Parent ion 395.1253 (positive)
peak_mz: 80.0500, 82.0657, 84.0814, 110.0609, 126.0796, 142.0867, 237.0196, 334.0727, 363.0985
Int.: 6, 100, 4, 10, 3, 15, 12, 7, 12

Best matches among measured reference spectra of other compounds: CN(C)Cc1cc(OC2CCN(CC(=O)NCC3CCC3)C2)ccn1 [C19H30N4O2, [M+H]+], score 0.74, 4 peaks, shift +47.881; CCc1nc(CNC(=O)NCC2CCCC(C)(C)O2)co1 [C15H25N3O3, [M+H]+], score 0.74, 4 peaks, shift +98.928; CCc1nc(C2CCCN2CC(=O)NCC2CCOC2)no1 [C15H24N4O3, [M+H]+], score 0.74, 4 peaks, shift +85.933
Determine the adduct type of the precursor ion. [M+H]+
Molecule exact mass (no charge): 394.1174
Candidate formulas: C16H21F3N2O4S (+1.5 ppm), C13H28ClO9P (+5.3 ppm), C20H13F3N6 (+6.7 ppm), C17H20ClFN6S (+9.5 ppm); 181 CHNOPSFCl formulas within 10 ppm
Empirical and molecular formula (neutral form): C16H21F3N2O4S
Major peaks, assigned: 237.0196 C9H8F3O2S+; 142.0867 C7H12NO2+; 82.0657 C5H8N+
Substructure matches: amide, sulfone, methoxy, secondary amine, benzene ring, piperidine, trifluoromethyl
Which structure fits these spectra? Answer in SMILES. COC1CNCCC1C(=O)NCc1cc(C(F)(F)F)cc(S(C)(=O)=O)c1
Instrument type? Bruker timsTOF Pro 2
Collision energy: 40 eV
CCS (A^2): 180.8
